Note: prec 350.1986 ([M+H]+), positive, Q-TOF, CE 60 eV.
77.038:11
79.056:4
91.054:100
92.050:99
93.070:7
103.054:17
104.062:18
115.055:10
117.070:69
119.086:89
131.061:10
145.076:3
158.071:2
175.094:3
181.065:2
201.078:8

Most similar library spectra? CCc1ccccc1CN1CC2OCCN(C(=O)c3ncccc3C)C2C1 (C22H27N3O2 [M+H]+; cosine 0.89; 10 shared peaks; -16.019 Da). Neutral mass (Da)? 349.1903. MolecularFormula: C20H23N5O. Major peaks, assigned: 119.086 C9H11+, 117.070 C9H9+, 115.055 C9H7+, 104.062 C8H8+, 103.054 C8H7+, 92.050 C6H6N+, 91.054 C7H7+, 77.038 C6H5+. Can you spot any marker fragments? 91.054 = benzyl/tropylium; 77.038 = phenyl. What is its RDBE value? 12. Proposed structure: Cc1ccc(C(C)N(C)C(=O)Nc2ccn(Cc3ccccn3)n2)cc1. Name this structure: 1-methyl-1-[1-(4-methylphenyl)ethyl]-3-{1-[(pyridin-2-yl)methyl]-1H-pyrazol-3-yl}urea.
